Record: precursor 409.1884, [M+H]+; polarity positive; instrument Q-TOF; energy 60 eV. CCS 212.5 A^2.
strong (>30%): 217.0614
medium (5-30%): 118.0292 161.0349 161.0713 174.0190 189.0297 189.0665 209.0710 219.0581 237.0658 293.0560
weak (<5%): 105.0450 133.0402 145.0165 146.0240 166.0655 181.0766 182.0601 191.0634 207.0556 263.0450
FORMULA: C22H24N4O4
SMILES: c1ccc(C(=O)N(CC)CC)cc1NC(=O)c1ccc2c(=O)n(CC)c(=O)[nH]c2c1
